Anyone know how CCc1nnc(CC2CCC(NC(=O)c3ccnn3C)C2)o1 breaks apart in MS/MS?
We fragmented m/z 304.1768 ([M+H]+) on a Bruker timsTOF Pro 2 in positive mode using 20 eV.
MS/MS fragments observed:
<peaks>
83.061 | 3
109.040 | 14
113.071 | 3
126.066 | 3
126.092 | 5
179.118 | 80
222.125 | 20
304.177 | 100
</peaks>
CCS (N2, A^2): 174.9
